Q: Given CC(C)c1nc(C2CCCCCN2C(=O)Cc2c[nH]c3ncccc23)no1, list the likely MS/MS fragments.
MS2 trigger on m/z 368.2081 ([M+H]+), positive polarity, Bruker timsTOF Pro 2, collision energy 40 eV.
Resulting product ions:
strong (>30%): 98.0967 [C6H12N+] 131.0609 [C8H7N2+]
medium (5-30%): 159.0559 [C9H7N2O+]
weak (<5%): 210.1607 [C11H20N3O+] 256.1448 [C15H18N3O+]
Ion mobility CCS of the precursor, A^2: 197.4
